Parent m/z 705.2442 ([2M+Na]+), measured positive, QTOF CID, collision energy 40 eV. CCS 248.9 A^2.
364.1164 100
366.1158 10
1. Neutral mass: 341.1272
2. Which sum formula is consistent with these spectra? C14H22F3NO3S
